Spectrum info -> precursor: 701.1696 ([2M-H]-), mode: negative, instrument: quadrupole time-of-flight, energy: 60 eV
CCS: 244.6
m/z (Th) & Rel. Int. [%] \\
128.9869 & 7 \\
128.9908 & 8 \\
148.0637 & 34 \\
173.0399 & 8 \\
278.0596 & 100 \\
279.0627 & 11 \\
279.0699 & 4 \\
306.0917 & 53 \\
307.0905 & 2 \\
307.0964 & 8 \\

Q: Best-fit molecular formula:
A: C15H17N3O5S
Q: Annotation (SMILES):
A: CCn1cc(S(=O)(=O)N(C)c2ccc(C(N)=O)cc2)cc1C(=O)O
Q: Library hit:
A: 4-[(4-carbamoylphenyl)(methyl)sulfamoyl]-1-ethyl-1H-pyrrole-2-carboxylic acid
